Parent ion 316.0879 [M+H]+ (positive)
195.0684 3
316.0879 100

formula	C13H18ClN3O2S
smiles	O=S(=O)(NC1CCCN(c2ccncc2Cl)C1)C1CC1
name	N-[1-(3-chloropyridin-4-yl)piperidin-3-yl]cyclopropanesulfonamide
instrument	Orbitrap ID-X
collision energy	NCE 20%
